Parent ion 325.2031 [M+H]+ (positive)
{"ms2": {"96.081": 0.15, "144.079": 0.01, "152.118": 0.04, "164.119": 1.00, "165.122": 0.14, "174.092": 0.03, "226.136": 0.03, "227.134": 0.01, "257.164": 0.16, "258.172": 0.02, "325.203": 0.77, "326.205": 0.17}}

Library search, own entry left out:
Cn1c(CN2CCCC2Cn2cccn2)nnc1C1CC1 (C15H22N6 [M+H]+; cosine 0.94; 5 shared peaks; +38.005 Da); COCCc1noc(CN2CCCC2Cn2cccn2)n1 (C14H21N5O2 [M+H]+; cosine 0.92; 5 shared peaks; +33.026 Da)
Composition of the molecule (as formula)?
C19H24N4O
Identify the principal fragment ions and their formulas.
257.164 C16H21N2O+, 164.119 C9H14N3+, 96.081 C6H10N+
What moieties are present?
amide, tertiary amine, benzene ring, pyrrolidine, pyrazole
SMILES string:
O=C(CCN1CCCC1Cn1cccn1)N1CCc2ccccc21
Give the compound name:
1-(2,3-dihydro-1H-indol-1-yl)-3-{2-[(1H-pyrazol-1-yl)methyl]pyrrolidin-1-yl}propan-1-one
Instrument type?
Bruker timsTOF Pro 2
CE:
20 eV
CCS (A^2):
177.1
